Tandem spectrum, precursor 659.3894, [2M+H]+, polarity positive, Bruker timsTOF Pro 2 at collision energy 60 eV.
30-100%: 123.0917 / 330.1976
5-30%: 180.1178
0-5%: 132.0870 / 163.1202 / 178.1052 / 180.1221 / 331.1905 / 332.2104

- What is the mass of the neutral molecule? 329.1903
- Empirical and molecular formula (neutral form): C19H24FN3O
- Predicted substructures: amide; benzene ring; piperidine; pyrazole; aryl fluoride
- SMILES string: Cc1n[nH]c(C)c1C(C)C(=O)N1CCC(c2ccccc2F)CC1
- What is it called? 2-(3,5-dimethyl-1H-pyrazol-4-yl)-1-[4-(2-fluorophenyl)piperidin-1-yl]propan-1-one
